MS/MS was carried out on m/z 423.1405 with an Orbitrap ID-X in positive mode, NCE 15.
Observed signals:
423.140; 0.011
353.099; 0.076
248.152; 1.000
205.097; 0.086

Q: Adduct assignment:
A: [M+H]+
Q: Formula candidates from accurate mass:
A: C20H26N2O4S2 (-0.4 ppm), C18H20F2N6O2S (-1.0 ppm), C15H18F4N6O4 (+1.6 ppm), C21H27O5PS (+3.7 ppm); 112 CHNOPSFCl formulas within 5 ppm
Q: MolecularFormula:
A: C20H26N2O4S2
Q: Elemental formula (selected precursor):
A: C20H27N2O4S2+
Q: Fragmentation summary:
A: 353.099 C16H21N2O3S2+, 205.097 C11H13N2O2+
Q: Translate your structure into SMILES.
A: CCCN1C(=O)C(C)(C)COc2ccc(NS(=O)(=O)c3ccc(CC)s3)cc21
